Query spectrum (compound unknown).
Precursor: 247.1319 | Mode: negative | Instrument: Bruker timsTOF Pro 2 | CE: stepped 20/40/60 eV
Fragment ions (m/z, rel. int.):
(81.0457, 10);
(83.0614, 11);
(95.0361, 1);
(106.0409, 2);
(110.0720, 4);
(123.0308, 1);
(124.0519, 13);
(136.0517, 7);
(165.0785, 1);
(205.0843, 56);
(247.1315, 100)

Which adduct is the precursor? [M-H]-. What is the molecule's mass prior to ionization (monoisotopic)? 248.1386. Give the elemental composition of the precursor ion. C11H15N6O-. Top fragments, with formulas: 205.0843 C8H9N6O-, 136.0517 C6H6N3O-, 124.0519 C5H6N3O-, 83.0614 C4H7N2-, 81.0457 C4H5N2-. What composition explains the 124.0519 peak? C5H6N3O-. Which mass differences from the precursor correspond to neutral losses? C3H6 (propene) to 205.0843. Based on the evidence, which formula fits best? C11H16N6O. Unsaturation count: 7. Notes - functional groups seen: amide; pyrazole. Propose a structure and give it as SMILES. Cc1cc(C(=O)NCc2ncnn2C(C)C)[nH]n1. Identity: 3-methyl-N-{[1-(propan-2-yl)-1H-1,2,4-triazol-5-yl]methyl}-1H-pyrazole-5-carboxamide.
